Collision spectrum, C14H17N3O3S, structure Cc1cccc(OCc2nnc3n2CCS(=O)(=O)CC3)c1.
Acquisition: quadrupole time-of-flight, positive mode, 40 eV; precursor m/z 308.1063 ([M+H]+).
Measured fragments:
tall [over 30%]: 136.0874 [C7H10N3+]
medium [5 to 30%]: 122.0716 [C6H8N3+] / 124.0513 [C5H6N3O+] / 201.0574
short [up to 5%]: 95.0612 / 96.0566 [C4H6N3+] / 108.0561 [C5H6N3+]
CCS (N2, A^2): 174.1
